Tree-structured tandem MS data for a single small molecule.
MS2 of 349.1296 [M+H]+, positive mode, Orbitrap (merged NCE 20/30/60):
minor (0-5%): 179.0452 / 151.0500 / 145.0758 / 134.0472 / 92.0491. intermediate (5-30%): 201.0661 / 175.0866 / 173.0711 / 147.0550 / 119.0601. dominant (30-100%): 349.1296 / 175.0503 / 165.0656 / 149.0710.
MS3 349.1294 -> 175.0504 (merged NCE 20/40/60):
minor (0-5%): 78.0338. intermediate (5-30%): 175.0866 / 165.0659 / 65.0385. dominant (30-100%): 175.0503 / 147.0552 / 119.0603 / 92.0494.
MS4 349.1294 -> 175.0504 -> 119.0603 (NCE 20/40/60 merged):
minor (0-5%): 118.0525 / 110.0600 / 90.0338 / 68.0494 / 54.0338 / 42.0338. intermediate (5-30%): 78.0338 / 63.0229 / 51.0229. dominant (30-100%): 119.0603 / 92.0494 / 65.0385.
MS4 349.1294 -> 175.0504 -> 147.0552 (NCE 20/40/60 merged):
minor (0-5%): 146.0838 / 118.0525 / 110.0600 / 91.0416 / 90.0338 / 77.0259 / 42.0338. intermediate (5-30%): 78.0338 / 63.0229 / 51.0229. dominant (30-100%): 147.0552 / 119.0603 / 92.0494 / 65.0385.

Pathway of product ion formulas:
C19H17N4O3+ -(C10H10N2O)-> C9H7N2O2+ -(C2O2)-> C7H7N2+
C19H17N4O3+ -(C10H10N2O)-> C9H7N2O2+ -(CO)-> C8H7N2O+
1. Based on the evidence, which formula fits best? C19H16N4O3
2. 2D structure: Cc1ccc(NC(=O)c2ccc3[nH]c(=O)n(C)c3c2)cc1-c1ncco1
